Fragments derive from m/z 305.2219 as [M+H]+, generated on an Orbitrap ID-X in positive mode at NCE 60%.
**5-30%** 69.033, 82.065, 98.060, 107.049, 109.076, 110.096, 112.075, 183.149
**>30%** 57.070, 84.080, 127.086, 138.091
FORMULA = C18H28N2O2
SMILES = CC(C)(C)NC(=O)C1CCN(CCCOc2ccccc2)C1
